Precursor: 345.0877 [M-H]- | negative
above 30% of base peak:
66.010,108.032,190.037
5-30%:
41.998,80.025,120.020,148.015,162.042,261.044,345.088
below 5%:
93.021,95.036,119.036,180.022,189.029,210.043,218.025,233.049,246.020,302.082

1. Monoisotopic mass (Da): 346.0945
2. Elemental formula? C15H15ClN6O2
3. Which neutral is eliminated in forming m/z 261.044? C2H4N4
4. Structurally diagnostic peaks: 41.998 = cyanate
5. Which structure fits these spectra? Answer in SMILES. n1c(-c2ncn[nH]2)noc1CCC(=O)N(C)Cc1ccc(Cl)cc1
6. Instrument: Orbitrap ID-X, MSn scans merged into one pseudo-MS2
7. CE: merged NCE 15/20/40/60
